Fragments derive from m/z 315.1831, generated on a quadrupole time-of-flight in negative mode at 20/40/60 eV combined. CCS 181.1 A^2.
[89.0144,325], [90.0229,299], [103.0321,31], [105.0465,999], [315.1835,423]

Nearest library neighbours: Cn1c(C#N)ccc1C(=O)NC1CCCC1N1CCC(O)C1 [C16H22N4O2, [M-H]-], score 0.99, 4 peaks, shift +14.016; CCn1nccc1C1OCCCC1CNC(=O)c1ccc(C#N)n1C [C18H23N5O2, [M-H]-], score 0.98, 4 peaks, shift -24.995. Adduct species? [M-H]-. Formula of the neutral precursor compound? C17H24N4O2. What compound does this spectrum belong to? 5-cyano-N-[(1R,2S)-2-(3-methoxypyrrolidin-1-yl)cyclopentyl]-1-methyl-1H-pyrrole-2-carboxamide. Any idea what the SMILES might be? N(C(=O)c1ccc(C#N)n1C)C1CCCC1N1CCC(OC)C1.
